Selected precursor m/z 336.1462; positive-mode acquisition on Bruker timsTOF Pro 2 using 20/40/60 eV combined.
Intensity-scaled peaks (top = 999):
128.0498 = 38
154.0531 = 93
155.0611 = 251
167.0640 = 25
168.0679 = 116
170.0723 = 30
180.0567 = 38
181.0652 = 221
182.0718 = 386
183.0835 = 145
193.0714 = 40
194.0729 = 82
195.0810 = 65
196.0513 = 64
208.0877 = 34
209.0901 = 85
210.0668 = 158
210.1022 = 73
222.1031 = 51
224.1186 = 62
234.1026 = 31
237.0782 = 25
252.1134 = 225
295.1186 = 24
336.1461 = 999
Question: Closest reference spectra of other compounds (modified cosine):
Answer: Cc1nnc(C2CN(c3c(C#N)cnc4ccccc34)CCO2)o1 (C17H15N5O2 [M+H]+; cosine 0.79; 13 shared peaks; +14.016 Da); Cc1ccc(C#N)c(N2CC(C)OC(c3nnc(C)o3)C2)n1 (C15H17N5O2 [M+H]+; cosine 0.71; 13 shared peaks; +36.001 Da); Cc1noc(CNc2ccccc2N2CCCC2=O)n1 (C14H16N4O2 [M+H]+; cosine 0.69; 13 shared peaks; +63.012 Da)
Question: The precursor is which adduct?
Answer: [M+H]+
Question: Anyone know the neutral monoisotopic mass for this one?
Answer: 335.1382
Question: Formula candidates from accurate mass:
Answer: C15H26FNO2S2 (+0.1 ppm), C18H17N5O2 (+2.1 ppm), C10H18F5N5O2 (+2.6 ppm), C16H16F3N5 (+9.4 ppm); 50 CHNOPSFCl formulas within 10 ppm
Question: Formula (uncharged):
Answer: C18H17N5O2
Question: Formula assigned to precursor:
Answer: C18H18N5O2+
Question: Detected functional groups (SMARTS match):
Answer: nitrile, benzene ring, pyridine, morpholine
Question: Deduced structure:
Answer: c1ccc2ncc(C#N)c(N3CC(C)OC(c4nnc(C)o4)C3)c2c1
